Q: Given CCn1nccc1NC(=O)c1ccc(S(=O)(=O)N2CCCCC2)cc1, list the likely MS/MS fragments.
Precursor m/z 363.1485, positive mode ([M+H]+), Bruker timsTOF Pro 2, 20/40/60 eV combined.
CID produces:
- MAJOR: 188.1078 / 363.1507 [C17H23N4O3S+]
- MODERATE: 84.0821 [C5H10N+] / 105.0344 [C7H5O+] / 252.0698 [C12H14NO3S+] / 317.1080 [C15H17N4O2S+]
- MINOR: 77.0401 [C6H5+] / 160.1128 / 169.0647 / 215.1062 / 335.1183 [C15H19N4O3S+]
Collision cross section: 198.7
